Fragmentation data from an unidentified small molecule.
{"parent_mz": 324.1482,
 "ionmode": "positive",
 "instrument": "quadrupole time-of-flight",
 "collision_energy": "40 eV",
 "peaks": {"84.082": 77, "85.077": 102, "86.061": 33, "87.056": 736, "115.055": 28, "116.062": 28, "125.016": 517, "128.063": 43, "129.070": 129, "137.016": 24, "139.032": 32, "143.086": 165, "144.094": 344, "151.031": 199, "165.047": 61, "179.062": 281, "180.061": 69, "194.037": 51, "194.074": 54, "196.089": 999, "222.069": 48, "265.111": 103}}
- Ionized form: [M+H]+
- Formula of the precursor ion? C16H23ClN3O2+
- Main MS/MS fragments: 196.089 C11H15ClN+; 179.062 C11H12Cl+; 151.031 C9H8Cl+; 144.094 C11H12+; 143.086 C11H11+; 129.070 C10H9+; 125.016 C7H6Cl+; 87.056 C3H7N2O+
- Calculated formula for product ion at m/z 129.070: C10H9+
- Key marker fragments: 125.016 = chlorobenzyl; 84.082 = tetrahydropyridinium (piperidine type)
- What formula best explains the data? C16H22ClN3O2
- How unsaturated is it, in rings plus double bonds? 7
- Structural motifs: amide; urea; benzene ring; piperidine; aryl chloride
- Can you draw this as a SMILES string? CC(=O)NCCNC(=O)N1CCC(c2ccc(Cl)cc2)CC1
